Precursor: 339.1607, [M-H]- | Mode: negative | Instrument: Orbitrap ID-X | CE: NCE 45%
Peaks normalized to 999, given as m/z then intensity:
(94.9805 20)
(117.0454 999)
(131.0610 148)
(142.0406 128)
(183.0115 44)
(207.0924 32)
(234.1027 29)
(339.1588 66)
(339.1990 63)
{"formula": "C22H20N4", "class": "Organoheterocyclic compounds > Diazanaphthalenes > Benzodiazines", "groups": "benzene ring, pyrimidine", "smiles": "c1ccc(CNc2nc(NCc3ccccc3)c3ccccc3n2)cc1", "name": "DBeQ"}
